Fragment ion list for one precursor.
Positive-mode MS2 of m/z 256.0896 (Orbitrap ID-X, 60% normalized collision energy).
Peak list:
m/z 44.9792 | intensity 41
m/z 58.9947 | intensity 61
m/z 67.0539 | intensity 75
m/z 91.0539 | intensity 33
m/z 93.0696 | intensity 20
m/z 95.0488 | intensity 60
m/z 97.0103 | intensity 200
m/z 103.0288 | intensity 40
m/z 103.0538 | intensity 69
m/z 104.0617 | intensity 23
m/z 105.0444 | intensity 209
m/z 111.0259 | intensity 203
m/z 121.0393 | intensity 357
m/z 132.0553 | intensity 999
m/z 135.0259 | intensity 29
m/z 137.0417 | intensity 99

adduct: [M+H]+
precursor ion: C14H14N3S+
fragments: 137.0417 C8H9S+, 132.0553 C7H6N3+, 111.0259 C6H7S+, 105.0444 C6H5N2+, 97.0103 C5H5S+
formula: C14H13N3S
groups: aniline nitrogen, nitrile, pyridine, thiophene
name: 6-{4-methyl-4H,5H,6H,7H-thieno[3,2-c]pyridin-5-yl}pyridine-3-carbonitrile
smiles: CC1c2ccsc2CCN1c1ccc(C#N)cn1
